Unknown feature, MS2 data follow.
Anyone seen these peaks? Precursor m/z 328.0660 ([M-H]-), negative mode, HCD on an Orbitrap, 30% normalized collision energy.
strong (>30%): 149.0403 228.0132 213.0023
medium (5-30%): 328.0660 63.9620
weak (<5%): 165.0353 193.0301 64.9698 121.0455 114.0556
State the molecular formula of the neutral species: C14H16FNO5S. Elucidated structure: Cc1c(S(=O)(=O)NC(C(=O)O)C(C)C)oc2ccc(F)cc12.
